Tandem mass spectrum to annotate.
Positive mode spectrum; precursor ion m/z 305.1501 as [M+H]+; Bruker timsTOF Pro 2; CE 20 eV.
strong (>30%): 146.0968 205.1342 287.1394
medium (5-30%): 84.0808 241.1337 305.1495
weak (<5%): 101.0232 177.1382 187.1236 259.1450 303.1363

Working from [M+H]+: M = 305.1501 - 1.0073 = 304.1428 Da.
10 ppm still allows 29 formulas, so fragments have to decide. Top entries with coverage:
C16H20N2O4 +1.7 ppm, 99%
C14H22F2N2OS +2.4 ppm, 91%
C10H21N6O3P +5.1 ppm, 99%
C11H20F4N2O3 +6.0 ppm, 80%
C9H17FN8O3 +6.8 ppm, 98%
Fragment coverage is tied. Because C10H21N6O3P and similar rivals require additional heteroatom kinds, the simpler C16H20N2O4 is chosen (+1.7 ppm; RDBE 8).
Explained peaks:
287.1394 C16H19N2O3+, loss of water (H2O)
259.1450 C15H19N2O2+, loss of formic acid (or H2O + CO) (CH2O2)
241.1337 C15H17N2O+, loss of CH4O3
205.1342 C12H17N2O+, loss of C4H4O3
187.1236 C12H15N2+, loss of C4H6O4
146.0968 C10H12N+, loss of C6H9NO4
84.0808 C5H10N+, loss of C11H11NO4; tetrahydropyridinium (piperidine type)
Which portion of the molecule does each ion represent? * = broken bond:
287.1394 *C(=O)CCC(=O)N(C)C1CCCN(c2ccccc2)C1=O
259.1450 *CCC(=O)N(C)C1CCCN(c2ccccc2)C1=O
205.1342 *N(C)C1CCCN(c2ccccc2)C1=O
Name: 3-[methyl(2-oxo-1-phenylpiperidin-3-yl)carbamoyl]propanoic acid; Formula: C16H20N2O4; SMILES: CN(C(=O)CCC(=O)O)C1CCCN(c2ccccc2)C1=O
